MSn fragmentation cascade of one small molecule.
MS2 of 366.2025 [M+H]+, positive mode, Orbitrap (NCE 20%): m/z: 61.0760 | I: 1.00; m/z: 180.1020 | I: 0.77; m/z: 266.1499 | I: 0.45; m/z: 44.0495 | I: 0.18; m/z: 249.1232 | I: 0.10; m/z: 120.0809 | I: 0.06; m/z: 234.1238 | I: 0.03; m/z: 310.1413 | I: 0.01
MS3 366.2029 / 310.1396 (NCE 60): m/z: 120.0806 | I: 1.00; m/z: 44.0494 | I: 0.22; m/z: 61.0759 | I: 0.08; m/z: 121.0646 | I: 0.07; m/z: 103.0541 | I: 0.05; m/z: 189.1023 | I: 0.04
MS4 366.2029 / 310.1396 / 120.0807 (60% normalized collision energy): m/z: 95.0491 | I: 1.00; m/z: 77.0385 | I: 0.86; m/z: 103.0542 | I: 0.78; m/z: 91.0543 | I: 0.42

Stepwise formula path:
C18H28N3O5+, minus C4H8 gives C14H20N3O5+, minus C6H10N2O5 gives C8H10N+
Formula	C18H27N3O5
Smiles	COC(=O)C(Cc1ccccc1)NC(=O)NCCNC(=O)OC(C)(C)C
Name	methyl N-({2-[(tert-butoxycarbonyl)amino]ethyl}carbamoyl)-L-phenylalaninate
